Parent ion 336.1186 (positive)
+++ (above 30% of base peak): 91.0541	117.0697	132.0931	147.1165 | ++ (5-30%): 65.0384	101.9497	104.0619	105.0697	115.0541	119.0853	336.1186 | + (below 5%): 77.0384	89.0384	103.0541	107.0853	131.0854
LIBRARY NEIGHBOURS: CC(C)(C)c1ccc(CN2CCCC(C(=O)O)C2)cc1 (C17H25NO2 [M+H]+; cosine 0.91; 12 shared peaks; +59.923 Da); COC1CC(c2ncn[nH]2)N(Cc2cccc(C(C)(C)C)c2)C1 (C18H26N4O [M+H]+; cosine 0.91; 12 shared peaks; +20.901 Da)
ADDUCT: [M+H]+
FORMULA: C16H21N3OS2
DIAGNOSTIC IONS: 91.0541 = benzyl/tropylium; 77.0384 = phenyl
SMILES: c1cc(CSc2nnc(NC(=O)CC)s2)ccc1C(C)(C)C
NAME: N-{5-[(4-tert-butylbenzyl)sulfanyl]-1,3,4-thiadiazol-2-yl}propanamide
INSTRUMENT: Orbitrap ID-X, MSn scans merged into one pseudo-MS2
COLLISION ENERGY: merged NCE 20/30/40/60
